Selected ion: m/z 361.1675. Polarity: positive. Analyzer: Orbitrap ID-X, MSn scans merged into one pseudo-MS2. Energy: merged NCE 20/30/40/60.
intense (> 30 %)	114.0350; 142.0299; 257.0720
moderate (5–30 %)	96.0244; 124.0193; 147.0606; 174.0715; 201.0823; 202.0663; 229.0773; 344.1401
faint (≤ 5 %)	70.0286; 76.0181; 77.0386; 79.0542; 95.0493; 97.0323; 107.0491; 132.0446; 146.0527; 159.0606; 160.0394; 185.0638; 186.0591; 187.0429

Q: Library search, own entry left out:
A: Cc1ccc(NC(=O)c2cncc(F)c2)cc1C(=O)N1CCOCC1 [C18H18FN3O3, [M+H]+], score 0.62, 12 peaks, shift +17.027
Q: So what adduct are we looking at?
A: [M+NH4]+
Q: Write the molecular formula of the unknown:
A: C18H18FN3O3
Q: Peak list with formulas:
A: 344.1401 C18H19FN3O3+; 257.0720 C14H10FN2O2+; 229.0773 C13H10FN2O+; 124.0193 C6H3FNO+; 96.0244 C5H3FN+
Q: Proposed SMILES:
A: Cc1ccc(NC(=O)c2ccc(F)cn2)cc1C(=O)N1CCOCC1
